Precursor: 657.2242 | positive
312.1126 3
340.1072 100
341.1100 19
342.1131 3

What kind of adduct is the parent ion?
[2M+Na]+
What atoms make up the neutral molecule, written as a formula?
C16H16FN3O3
Write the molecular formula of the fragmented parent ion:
C32H32F2N6NaO6+
Instrument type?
Bruker timsTOF Pro 2
Energy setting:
40 eV
Collision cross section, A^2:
246.4
